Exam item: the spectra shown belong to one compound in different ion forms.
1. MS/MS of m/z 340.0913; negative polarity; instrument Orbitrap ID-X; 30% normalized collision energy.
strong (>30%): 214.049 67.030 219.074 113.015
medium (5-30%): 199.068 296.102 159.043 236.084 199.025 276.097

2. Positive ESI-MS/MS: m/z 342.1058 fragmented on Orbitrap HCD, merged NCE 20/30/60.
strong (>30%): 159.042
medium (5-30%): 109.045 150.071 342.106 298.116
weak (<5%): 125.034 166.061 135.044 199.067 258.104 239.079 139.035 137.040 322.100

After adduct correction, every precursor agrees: 341.0986 from 340.0913 as [M-H]-, 341.0985 from 342.1058 as [M+H]+.
formula: C15H14F3N3O3
fragments: from the [M+H]+ precursor, 298.116 C14H15F3N3O+; 159.042 C8H6F3+; 150.071 C9H9FN+; 125.034 C5H5N2O2+; 109.045 C7H6F+
smiles: CN(Cc1ccccc1C(F)(F)F)C(=O)Cn1cc(C(=O)O)cn1
